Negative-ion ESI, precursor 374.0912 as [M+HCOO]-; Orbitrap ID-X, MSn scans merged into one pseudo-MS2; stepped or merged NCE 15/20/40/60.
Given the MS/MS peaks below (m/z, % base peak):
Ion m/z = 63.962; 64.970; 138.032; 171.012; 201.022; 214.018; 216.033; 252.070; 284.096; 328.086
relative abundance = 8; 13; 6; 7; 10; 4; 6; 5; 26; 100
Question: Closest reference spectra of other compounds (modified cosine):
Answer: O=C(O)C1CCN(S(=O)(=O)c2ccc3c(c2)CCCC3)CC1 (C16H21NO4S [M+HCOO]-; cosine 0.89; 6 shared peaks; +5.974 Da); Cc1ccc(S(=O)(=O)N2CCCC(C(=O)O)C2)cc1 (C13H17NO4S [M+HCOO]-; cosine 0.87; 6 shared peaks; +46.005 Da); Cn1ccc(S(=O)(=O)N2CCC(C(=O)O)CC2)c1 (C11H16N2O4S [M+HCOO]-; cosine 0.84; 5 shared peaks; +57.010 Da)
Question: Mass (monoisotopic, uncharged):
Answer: 329.0933
Question: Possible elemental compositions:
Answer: C14H19NO6S (-0.9 ppm), C14H20Cl2F3N (+1.5 ppm), C7H16F5N5O2S (-4.5 ppm); 27 CHNOPSFCl formulas within 5 ppm
Question: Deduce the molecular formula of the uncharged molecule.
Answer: C14H19NO6S
Question: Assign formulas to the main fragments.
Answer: 328.086 C14H18NO6S-, 284.096 C13H18NO4S-, 64.970 HO2S-
Question: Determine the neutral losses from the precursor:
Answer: CH2O2 (formic acid from the adduct) to 328.086
Question: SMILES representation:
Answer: O=C(O)C1CCN(S(=O)(=O)c2ccc(OC)cc2OC)CC1
